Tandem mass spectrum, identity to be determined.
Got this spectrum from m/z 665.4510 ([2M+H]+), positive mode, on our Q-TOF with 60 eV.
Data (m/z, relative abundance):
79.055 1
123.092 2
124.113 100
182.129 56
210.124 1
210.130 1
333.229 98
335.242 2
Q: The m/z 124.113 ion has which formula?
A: C8H14N+
Q: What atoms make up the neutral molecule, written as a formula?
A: C18H28N4O2
Q: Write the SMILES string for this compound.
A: Cc1nc(CC2CCCN(C(=O)C3CC4CCCCC4N3)C2)no1
